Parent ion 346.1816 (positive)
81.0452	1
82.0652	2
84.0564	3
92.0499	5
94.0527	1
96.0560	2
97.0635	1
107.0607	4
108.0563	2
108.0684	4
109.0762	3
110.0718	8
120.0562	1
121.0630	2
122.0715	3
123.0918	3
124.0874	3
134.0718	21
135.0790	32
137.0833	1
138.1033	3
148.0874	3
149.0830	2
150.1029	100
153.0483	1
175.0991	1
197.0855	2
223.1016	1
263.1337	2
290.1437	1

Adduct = [M+H]+
Formula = C16H23N7S
Groups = thioether; piperidine; pyrimidine
Smiles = n1cnc(N2CCCC(c3nncn3C)C2)cc1N1CCSCC1
Instrument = Bruker timsTOF Pro 2
Collision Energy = 60 eV
Ccs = 184.9
